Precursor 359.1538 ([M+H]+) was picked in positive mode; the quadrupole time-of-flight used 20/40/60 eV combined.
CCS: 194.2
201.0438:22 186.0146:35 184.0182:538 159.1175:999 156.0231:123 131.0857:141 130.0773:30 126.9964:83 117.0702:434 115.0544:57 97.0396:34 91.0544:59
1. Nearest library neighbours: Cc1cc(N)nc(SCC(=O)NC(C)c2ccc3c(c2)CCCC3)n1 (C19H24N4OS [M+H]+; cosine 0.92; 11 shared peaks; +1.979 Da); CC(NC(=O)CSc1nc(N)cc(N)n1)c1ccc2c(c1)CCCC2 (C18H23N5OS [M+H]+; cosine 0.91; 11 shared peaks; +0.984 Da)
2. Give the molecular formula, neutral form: C18H22N4O2S
3. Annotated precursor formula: C18H23N4O2S+
4. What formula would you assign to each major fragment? 159.1175 C12H15+, 131.0857 C10H11+, 117.0702 C9H9+
5. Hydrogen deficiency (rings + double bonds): 10
6. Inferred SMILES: CC(NC(=O)CSc1nc(N)cc(=O)[nH]1)c1ccc2c(c1)CCCC2
